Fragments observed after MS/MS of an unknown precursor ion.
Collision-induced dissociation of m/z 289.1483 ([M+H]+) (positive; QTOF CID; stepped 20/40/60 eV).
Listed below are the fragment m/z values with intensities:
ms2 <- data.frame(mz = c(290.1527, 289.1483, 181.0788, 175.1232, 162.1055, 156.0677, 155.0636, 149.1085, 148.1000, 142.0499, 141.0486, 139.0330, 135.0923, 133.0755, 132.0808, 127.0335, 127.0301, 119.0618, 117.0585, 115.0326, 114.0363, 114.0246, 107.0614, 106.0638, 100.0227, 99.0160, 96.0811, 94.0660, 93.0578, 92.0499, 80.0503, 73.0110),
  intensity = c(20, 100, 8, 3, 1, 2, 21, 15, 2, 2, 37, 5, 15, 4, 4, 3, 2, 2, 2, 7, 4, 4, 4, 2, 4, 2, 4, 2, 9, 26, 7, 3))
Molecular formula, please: C15H20N4S
Elucidated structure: Cc1csc(N2CCN(Cc3ccccn3)CC2C)n1
Which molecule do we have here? 2-methyl-1-(4-methyl-1,3-thiazol-2-yl)-4-[(pyridin-2-yl)methyl]piperazine
